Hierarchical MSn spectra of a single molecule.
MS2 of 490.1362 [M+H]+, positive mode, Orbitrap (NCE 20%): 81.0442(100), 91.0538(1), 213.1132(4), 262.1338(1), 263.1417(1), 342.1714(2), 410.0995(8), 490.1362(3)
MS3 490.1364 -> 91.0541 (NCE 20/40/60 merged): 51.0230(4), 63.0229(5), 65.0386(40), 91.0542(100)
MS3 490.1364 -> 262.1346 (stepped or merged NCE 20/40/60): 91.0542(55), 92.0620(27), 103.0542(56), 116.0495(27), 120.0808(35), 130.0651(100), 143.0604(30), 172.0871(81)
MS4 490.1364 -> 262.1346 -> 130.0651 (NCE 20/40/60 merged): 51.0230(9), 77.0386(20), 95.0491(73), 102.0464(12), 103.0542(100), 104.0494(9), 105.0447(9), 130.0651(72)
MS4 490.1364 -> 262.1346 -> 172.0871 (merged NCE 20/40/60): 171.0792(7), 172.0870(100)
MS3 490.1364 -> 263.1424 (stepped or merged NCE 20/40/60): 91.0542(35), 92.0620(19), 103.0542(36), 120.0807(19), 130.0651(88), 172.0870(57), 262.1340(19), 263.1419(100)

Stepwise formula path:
C25H24N5O2S2+ -(C18H17N5O2S2)-> C7H7+
C25H24N5O2S2+ -(C8H8N2O2S2)-> C17H16N3+ -(C8H8N2)-> C9H8N+
C25H24N5O2S2+ -(C8H8N2O2S2)-> C17H16N3+ -(C7H6)-> C10H10N3+
FORMULA	C25H23N5O2S2
SMILES	N#Cc1ccc2c(c1)CN(S(=O)(=O)c1cccs1)C(Cc1ccccc1)CN2Cc1cnc[nH]1
